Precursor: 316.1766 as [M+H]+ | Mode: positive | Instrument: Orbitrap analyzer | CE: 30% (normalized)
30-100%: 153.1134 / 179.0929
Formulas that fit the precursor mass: C16H21N5O2 (-0.6 ppm), C11H21F4N5O (+3.5 ppm), C10H27Cl2N7 (-3.7 ppm), C13H27F2NO3S (+4.3 ppm); 12 CHNOPSFCl formulas within 5 ppm. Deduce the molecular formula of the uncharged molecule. C16H21N5O2. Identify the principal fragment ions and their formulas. 179.0929 C8H11N4O+, 153.1134 C7H13N4+. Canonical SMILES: CCOc1ccc(NC(=O)NCc2nccc(N(C)C)n2)cc1.
